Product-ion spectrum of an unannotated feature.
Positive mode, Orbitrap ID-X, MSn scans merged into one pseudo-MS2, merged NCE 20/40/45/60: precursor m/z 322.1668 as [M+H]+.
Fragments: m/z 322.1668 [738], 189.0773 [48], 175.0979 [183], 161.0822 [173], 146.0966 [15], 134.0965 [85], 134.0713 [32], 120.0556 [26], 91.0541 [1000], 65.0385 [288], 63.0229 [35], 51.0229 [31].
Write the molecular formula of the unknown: C18H19N5O. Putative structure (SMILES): Cn1c(N2CCN(Cc3ccccc3)C(=O)C2)nc2cccnc21.
